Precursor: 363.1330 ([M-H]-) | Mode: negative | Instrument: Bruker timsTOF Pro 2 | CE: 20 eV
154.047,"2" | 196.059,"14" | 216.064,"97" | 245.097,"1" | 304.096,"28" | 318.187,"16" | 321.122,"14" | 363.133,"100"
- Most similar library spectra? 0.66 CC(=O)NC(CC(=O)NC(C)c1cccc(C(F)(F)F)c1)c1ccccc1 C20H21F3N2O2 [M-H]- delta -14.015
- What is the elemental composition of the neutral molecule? C19H19F3N2O2
- Determine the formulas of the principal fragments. 321.122 C17H16F3N2O-; 304.096 C17H13F3NO-; 216.064 C10H9F3NO-
- What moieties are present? amide, benzene ring, trifluoromethyl
- Annotation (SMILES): CC(=O)NC(CC(=O)NCc1ccc(C(F)(F)F)cc1)c1ccccc1
